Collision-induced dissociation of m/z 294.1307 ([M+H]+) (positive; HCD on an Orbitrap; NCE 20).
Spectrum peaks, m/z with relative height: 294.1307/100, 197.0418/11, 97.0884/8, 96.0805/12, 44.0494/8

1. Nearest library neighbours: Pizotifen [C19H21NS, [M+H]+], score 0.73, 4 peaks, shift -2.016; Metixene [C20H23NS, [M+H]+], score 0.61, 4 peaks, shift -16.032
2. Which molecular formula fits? C19H19NS
3. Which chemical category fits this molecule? 1-benzothiopyrans
4. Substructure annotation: tertiary amine; benzene ring
5. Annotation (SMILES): c12ccccc1Sc1ccccc1C2=C1CCN(C)CC1
6. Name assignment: pimethixene
